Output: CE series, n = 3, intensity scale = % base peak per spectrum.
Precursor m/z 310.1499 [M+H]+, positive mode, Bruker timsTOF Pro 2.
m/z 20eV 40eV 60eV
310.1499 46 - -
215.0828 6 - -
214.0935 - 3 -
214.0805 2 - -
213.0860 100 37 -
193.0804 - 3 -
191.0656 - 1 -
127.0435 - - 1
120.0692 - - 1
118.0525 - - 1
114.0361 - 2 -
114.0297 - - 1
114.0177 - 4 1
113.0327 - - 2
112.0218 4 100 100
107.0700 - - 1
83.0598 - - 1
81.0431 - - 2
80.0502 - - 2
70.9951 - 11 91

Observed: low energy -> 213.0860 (C10H14FN2S+) base peak; high energy -> 112.0218 (C5H6NS+) base peak.
fragments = 213.0860 C10H14FN2S+; 112.0218 C5H6NS+
formula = C14H20FN5S
smiles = Cc1nc(CN2CC(F)CC2CNCc2cc[nH]n2)cs1
name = {[(2S,4S)-4-fluoro-1-[(2-methyl-1,3-thiazol-4-yl)methyl]pyrrolidin-2-yl]methyl}[(1H-pyrazol-3-yl)methyl]amine
